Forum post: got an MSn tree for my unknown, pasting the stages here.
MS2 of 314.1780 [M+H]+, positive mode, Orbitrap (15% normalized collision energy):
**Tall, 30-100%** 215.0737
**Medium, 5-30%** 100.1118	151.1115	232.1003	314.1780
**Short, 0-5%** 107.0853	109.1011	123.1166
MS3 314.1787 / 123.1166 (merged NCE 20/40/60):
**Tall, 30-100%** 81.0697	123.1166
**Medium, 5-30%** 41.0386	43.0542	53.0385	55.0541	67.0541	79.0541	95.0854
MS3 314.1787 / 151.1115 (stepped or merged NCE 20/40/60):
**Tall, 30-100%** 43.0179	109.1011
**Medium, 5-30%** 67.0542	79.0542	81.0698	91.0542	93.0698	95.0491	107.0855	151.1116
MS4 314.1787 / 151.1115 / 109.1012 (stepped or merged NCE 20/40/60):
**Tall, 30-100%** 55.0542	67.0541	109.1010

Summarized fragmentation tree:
C16H28NO3S+, minus C7H13NO3S gives C9H15+
C16H28NO3S+, minus C6H13NO2S gives C10H15O+, minus C2H2O gives C8H13+
Question: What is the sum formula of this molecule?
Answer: C16H27NO3S
Question: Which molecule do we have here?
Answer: N-cyclohexyl(7,7-dimethyl-2-oxobicyclo[2.2.1]hept-1-yl)methanesulfonamide
Question: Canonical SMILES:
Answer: CC1(C)C2CCC1(CS(=O)(=O)NC1CCCCC1)C(=O)C2
